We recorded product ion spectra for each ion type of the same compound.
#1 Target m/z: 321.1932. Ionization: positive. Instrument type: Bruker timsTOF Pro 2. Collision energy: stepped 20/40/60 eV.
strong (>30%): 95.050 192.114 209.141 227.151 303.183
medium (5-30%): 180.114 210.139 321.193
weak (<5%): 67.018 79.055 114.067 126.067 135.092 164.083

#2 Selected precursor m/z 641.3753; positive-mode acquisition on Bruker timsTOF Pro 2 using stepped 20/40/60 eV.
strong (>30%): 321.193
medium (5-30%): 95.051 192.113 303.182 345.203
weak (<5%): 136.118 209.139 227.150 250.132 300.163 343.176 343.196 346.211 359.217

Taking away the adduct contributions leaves 320.1859 from 321.1932 as [M+H]+, 320.1840 from 641.3753 as [2M+H]+.
- Molecular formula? C16H24N4O3
- Major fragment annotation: from the [2M+H]+ precursor, 321.193 C16H25N4O3+, 303.182 C16H23N4O2+, 192.113 C10H14N3O+, 95.051 C6H7O+
- SMILES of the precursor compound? Cn1nc(C2CC(O)C(CNC(=O)C=C3CCC3)C2)n(C)c1=O
